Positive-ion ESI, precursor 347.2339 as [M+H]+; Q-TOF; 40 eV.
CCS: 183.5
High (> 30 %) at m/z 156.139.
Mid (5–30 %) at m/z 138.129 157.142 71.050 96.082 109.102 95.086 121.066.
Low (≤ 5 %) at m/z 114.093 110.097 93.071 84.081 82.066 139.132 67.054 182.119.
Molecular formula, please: C20H30N2O3. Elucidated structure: COc1cccc(CCCNC(=O)N2CCC(C3CCCO3)CC2)c1. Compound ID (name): N-[3-(3-methoxyphenyl)propyl]-4-(oxolan-2-yl)piperidine-1-carboxamide.
